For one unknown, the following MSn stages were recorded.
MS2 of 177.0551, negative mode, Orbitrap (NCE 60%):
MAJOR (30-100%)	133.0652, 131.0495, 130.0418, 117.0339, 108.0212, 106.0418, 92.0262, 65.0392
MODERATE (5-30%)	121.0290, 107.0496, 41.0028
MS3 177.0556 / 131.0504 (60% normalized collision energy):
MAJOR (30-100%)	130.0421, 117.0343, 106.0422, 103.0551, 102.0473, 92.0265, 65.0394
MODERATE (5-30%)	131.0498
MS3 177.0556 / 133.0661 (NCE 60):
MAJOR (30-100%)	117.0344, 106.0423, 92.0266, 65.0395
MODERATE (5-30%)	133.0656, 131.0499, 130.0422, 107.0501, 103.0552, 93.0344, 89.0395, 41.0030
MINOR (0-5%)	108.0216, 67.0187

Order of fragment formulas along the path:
C10H9O3-, minus CH2O2 gives C9H7O-
C10H9O3-, minus CO2 gives C9H9O-
adduct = [M-H]-
formula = C10H10O3
smiles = O=C(O)C1CC1c1cccc(O)c1
